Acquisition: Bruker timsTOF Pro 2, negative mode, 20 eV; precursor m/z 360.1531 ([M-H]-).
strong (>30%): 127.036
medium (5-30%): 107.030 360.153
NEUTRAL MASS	361.1602
FORMULA	C19H21F2N3O2
PRECURSOR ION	C19H20F2N3O2-
FRAGMENTS	127.036 C7H5F2-; 107.030 C7H4F-
SMILES	Cc1ccc(F)c(C(=O)NC2CCOC2c2ccnn2CC2CC2)c1F
